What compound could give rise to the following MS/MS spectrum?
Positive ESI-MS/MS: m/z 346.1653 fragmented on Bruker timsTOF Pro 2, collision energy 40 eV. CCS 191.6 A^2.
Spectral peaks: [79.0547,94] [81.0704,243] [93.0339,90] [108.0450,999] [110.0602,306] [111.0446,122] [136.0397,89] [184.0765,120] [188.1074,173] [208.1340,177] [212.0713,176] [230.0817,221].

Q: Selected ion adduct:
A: [M+H]+
Q: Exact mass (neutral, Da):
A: 345.1576
Q: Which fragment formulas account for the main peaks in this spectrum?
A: 230.0817 C13H12NO3+, 212.0713 C13H10NO2+, 208.1340 C12H18NO2+, 188.1074 C12H14NO+, 111.0446 C6H7O2+, 110.0602 C6H8NO+, 108.0450 C6H6NO+, 81.0704 C6H9+
Q: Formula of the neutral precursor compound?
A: C19H23NO5
Q: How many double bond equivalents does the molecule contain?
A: 9
Q: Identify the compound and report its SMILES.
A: O=C(O)C1(C(=O)Nc2ccc(OC3CCCCC3O)cc2)CC=CC1
